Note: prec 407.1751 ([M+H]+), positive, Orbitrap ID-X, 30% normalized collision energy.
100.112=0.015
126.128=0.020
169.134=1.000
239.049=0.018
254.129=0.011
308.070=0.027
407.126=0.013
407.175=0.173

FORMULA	C19H26N4O4S
FRAGMENTS	169.134 C9H17N2O+
NAME	3-[2-(BENZENESULFONYL)ETHYL]-N-[2-(4-METHYLPIPERIDIN-1-YL)ETHYL]-1,2,4-OXADIAZOLE-5-CARBOXAMIDE
SMILES	CC1CCN(CCNC(=O)c2nc(CCS(=O)(=O)c3ccccc3)no2)CC1
